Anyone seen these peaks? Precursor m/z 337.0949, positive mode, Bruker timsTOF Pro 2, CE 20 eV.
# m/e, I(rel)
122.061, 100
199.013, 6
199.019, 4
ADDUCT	[M+H]+
FORMULA	C16H17ClN2O4
GROUPS	carboxylic acid, amide, methoxy, benzene ring, aryl chloride
SMILES	COc1ccc(C(NC(=O)c2ccc(C)n2C)C(=O)O)cc1Cl
NAME	2-(3-chloro-4-methoxyphenyl)-2-[(1,5-dimethyl-1H-pyrrol-2-yl)formamido]acetic acid
